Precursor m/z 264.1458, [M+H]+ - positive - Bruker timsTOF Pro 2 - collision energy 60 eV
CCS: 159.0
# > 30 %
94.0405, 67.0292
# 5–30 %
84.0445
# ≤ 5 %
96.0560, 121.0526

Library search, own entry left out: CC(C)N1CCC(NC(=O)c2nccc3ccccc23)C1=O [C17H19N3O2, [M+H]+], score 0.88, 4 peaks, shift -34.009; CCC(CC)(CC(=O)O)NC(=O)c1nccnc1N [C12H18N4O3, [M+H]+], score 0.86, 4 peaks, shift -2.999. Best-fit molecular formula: C12H17N5O2. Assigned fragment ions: 94.0405 C4H4N3+, 84.0445 C4H6NO+, 67.0292 C3H3N2+. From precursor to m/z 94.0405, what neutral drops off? C8H14N2O2. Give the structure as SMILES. CC(C)N1CCC(NC(=O)c2nccnc2N)C1=O.
